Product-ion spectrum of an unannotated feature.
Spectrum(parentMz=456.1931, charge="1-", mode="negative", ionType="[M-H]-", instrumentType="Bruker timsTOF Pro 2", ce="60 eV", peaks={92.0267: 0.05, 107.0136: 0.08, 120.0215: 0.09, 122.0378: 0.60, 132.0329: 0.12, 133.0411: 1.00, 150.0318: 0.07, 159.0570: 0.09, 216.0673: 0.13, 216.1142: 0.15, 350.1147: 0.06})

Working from [M-H]-: M = 456.1931 + 1.0073 = 457.2004 Da.
Accurate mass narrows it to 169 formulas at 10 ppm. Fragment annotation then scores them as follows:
C27H27N3O4 +0.5 ppm, 100%
C20H27N9O2S -1.0 ppm, 100%
C17H25F2N9O4 +1.4 ppm, 100%
Result: C27H27N3O4 (+0.5 ppm, RDBE 16). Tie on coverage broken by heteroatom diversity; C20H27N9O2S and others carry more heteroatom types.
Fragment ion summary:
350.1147 C19H16N3O4-, loss of C8H10
216.1142 C12H14N3O-, loss of C15H12O3
159.0570 C9H7N2O-, loss of C18H19NO3
133.0411 C7H5N2O-, loss of C20H21NO3
132.0329 C7H4N2O-, loss of C20H22NO3
Fragmentation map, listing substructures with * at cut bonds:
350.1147 *Oc1ccc(C(=O)N2CCC(n3c(=O)[nH]c4ccccc43)CC2)cc1O*
216.1142 *N1CCC(n2c(=O)[nH]c3ccccc32)CC1
133.0411 *n1c(=O)[nH]c2ccccc21
132.0329 *n1c(=O)[nH]c2ccccc21
With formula C27H27N3O4, the structure that explains the spectrum is C(Oc1ccc(C(=O)N2CCC(n3c(=O)[nH]c4ccccc43)CC2)cc1OC)c1ccccc1.
